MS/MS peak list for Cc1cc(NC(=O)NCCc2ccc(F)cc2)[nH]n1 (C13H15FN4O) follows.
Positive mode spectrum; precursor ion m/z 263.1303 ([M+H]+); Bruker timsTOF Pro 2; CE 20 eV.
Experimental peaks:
TALL	123.0612; 124.0532; 263.1308
MEDIUM	98.0722; 140.0879
SHORT	103.0552; 245.1204
Ion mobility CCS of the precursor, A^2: 157.8
